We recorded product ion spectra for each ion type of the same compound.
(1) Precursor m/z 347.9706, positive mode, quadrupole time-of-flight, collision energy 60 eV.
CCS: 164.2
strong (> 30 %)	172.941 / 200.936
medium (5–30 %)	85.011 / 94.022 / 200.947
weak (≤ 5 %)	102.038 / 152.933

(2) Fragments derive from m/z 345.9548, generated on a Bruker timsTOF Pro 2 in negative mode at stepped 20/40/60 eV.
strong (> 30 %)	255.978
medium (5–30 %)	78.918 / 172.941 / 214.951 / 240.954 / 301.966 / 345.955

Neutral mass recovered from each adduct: 346.9633 from 347.9706 as [M+H]+, 346.9621 from 345.9548 as [M-H]-.
FORMULA: C12H11BrFNO3S
FRAGMENTS: from the [M+H]+ precursor, 172.941 C6H3BrF+; 152.933 C6H2Br+; 94.022 C6H3F+
SMILES: O=C(NC1(C(=O)O)CCSC1)c1ccc(Br)c(F)c1
